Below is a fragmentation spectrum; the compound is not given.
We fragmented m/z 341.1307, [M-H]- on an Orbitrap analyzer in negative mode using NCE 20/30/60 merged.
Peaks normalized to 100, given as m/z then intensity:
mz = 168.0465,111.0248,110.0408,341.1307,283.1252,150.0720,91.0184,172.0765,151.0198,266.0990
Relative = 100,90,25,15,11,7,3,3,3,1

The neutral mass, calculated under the [M-H]- assumption, is 341.1307 + 1.0073 = 342.1380 Da.
Accurate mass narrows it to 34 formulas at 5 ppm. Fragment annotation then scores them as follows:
C19H19FN2O3 0.0 ppm, 100%
C14H20ClFN6O +2.5 ppm, 100%
C13H20FN6O2P +3.0 ppm, 100%
C16H20F2N2O4 -3.3 ppm, 100%
C12H16F2N8O2 +4.5 ppm, 100%
On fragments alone C19H19FN2O3 and C16H20F2N2O4 are a draw. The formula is C19H19FN2O3 (0.0 ppm, RDBE 11).
Fragment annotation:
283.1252 C17H16FN2O-, loss of C2H2O2
168.0465 C8H7FNO2-, loss of C11H11NO
150.0720 C9H9FN-, loss of C10H9NO3
111.0248 C6H4FO-, loss of C13H14N2O2
91.0184 C6H3O-, loss of C13H15FN2O2
Proposed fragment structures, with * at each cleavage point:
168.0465 *NC(=O)COc1ccc(F)cc1
111.0248 *Oc1ccc(F)cc1
91.0184 *Oc1ccc(*)cc1
Top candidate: rac-2-(4-fluorophenoxy)-N-[(2R,3S)-6-oxo-2-phenylpiperidin-3-yl]acetamide, C19H19FN2O3, SMILES C1(=O)CCC(NC(=O)COc2ccc(F)cc2)C(c2ccccc2)N1
